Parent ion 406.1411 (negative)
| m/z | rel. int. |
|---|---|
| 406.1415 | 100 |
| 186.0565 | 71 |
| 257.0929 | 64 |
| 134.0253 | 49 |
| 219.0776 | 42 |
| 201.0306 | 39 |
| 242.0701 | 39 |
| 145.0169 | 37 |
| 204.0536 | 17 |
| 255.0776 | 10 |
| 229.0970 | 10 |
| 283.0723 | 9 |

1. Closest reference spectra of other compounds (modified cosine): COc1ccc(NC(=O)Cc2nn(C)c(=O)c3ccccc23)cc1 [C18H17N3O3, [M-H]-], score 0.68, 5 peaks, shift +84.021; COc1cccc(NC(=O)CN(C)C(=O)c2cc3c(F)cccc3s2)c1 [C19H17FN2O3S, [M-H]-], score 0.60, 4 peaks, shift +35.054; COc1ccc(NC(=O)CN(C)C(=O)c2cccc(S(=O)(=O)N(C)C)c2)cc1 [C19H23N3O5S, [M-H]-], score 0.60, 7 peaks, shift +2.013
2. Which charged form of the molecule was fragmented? [M-H]-
3. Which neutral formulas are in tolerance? C22H21N3O5 (+0.6 ppm), C15H21N9O3S (-1.1 ppm), C18H27ClFNO6 (-6.7 ppm), C11H27ClFN7O4S (-8.4 ppm), C12H31ClN5O4PS (-9.6 ppm); 147 CHNOPSFCl formulas within 10 ppm
4. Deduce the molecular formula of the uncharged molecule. C22H21N3O5
5. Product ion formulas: 257.0929 C14H13N2O3-, 219.0776 C11H11N2O3-, 201.0306 C10H5N2O3-, 186.0565 C11H8NO2-, 134.0253 C7H4NO2-
6. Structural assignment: O=C1c2cc(C(=O)N(C)CC(=O)Nc3ccc(OC)cc3)ccc2C(=O)N1CC=C
7. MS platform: Bruker timsTOF Pro 2
8. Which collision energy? 20/40/60 eV combined
9. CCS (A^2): 207.2
